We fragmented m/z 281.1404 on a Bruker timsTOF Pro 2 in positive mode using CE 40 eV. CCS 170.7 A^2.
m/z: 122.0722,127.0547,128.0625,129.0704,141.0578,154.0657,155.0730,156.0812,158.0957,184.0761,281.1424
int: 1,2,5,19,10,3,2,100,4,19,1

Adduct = [M+H]+
Neutral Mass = 280.1324
Formula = C16H16N4O
Rdbe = 11
Smiles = Cc1ccc2cc(C(=O)Nc3cnn(C)c3)c(C)nc2c1
